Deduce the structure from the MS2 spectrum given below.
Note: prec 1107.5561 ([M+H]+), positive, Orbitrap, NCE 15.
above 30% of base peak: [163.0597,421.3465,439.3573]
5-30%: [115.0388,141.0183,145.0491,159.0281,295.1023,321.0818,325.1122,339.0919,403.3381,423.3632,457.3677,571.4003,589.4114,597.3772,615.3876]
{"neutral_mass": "1106.5509", "precursor_ion": "C53H87O24+", "formula": "C53H86O24", "smiles": "CC1(C)CC2C3=CCC4C5(C)CCC(OC6OC(C(=O)O)C(O)C(O)C6OC6OC(CO)C(O)C(O)C6O)C(C)(CO)C5CCC4(C)C3(C)CCC2(C)C(OC2OCC(O)C(OC3OC(CO)C(O)C(O)C3O)C2O)C1O"}
